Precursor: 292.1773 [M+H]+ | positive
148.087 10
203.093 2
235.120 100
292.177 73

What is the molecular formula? C14H21N5O2. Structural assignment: n1c(N2CCN(C)CC2)ncc2c1CCN(C(=O)OC)C2. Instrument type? Bruker timsTOF Pro 2. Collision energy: 20 eV. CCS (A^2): 177.8.
